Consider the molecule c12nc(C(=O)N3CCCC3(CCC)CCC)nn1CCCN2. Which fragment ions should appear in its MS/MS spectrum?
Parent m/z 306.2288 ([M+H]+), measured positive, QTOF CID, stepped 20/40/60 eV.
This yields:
# Dominant, >30%
151.0623 [C6H7N4O+]	306.2293 [C16H28N5O+]
# Intermediate, 5-30%
123.0308 [C4H3N4O+]	168.0887 [C6H10N5O+]	180.0887 [C7H10N5O+]
# Minor, <5%
83.0858 [C6H11+]
